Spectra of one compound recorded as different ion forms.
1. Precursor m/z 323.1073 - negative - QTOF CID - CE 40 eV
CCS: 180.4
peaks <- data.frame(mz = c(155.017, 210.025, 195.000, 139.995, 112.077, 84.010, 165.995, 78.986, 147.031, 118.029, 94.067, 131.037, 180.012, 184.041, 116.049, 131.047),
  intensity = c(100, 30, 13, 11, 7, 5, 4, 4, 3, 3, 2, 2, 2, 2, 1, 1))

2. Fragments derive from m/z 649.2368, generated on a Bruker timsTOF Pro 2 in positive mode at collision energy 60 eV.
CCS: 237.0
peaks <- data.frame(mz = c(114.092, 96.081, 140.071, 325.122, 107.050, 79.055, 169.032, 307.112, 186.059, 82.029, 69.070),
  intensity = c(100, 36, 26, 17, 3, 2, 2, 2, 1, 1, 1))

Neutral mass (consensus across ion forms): 324.1146 from 323.1073 as [M-H]-; 324.1148 from 649.2368 as [2M+H]+
1. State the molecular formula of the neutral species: C15H20N2O4S
2. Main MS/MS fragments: from the [M-H]- precursor, 210.025 C9H8NO3S-; 195.000 C8H5NO3S-; 155.017 C7H7O2S-; 139.995 C6H4O2S-; 112.077 C6H10NO-
3. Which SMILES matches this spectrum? CS(=O)(=O)c1ccc(CNC(=O)N2CC3CCC(C2)O3)cc1
